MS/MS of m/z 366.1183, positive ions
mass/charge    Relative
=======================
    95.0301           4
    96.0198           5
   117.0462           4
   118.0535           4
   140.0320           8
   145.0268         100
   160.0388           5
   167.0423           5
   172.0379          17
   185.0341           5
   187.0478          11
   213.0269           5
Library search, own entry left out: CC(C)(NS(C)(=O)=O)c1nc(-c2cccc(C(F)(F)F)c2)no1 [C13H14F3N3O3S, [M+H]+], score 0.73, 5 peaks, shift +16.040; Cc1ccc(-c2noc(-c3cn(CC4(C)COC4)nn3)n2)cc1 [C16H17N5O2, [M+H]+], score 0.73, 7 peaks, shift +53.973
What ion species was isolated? [M+H]+
Which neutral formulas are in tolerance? C16H14F3N5O2 (+2.9 ppm), C14H20FNO9 (-3.2 ppm), C16H20ClN5OS (+9.1 ppm); 102 CHNOPSFCl formulas within 10 ppm
Formula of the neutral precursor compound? C16H14F3N5O2
Label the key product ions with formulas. 213.0269 C9H4F3N2O+, 187.0478 C8H6F3N2+, 145.0268 C7H4F3+
What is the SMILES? CC1(Cn2cc(-c3nc(-c4cccc(C(F)(F)F)c4)no3)nn2)COC1
Name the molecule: 5-{1-[(3-methyloxetan-3-yl)methyl]-1H-1,2,3-triazol-4-yl}-3-[3-(trifluoromethyl)phenyl]-1,2,4-oxadiazole
MS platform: Bruker timsTOF Pro 2
Which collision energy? 60 eV
Collision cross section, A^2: 190.5
